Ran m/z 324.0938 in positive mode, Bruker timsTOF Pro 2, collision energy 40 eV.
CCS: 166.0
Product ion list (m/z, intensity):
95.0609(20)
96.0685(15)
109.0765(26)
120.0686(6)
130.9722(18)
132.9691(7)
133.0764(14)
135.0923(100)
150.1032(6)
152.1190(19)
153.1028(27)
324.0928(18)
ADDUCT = [M+H]+
FORMULA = C15H18ClN3OS
SMILES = C(CC(=O)NC1CCc2nc(C)cn2C1)c1ccc(Cl)s1
